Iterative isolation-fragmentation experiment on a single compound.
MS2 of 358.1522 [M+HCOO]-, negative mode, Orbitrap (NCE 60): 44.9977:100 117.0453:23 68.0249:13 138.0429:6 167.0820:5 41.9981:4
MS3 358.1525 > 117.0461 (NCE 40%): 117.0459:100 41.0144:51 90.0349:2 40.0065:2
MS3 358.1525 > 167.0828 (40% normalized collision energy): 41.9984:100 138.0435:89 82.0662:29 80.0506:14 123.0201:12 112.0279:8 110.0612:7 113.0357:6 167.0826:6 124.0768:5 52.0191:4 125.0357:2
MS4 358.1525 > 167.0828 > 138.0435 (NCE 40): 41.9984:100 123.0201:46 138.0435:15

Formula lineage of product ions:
C17H20N5O4- -(C10H15N3O4)-> C7H5N2-
C17H20N5O4- -(C9H9N3O2)-> C8H11N2O2- -(C2H5)-> C6H6N2O2-
1. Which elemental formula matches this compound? C16H19N5O2
2. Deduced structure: CNC(=O)C1CCCCN1C(=O)c1ccc(-n2cnnc2)cc1
